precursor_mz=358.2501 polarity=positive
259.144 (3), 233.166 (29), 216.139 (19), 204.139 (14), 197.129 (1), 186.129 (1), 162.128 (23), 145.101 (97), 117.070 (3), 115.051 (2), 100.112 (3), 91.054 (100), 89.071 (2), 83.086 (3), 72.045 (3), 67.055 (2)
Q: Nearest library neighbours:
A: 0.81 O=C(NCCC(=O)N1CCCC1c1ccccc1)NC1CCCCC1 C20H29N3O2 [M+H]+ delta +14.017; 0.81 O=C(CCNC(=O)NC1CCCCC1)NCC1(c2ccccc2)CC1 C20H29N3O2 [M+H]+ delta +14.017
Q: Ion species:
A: [M+H]+
Q: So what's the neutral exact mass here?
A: 357.2416
Q: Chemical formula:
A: C21H31N3O2
Q: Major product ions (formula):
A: 259.144 C15H19N2O2+, 233.166 C14H21N2O+, 216.139 C14H18NO+, 204.139 C13H18NO+, 162.128 C11H16N+, 145.101 C11H13+, 100.112 C6H14N+, 91.054 C7H7+
Q: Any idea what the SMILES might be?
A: O=C(CCNC(=O)NC1CCCCC1)NCC1(c2ccccc2)CCC1
Q: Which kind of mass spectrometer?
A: Bruker timsTOF Pro 2
Q: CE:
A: 40 eV
Q: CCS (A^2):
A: 197.6
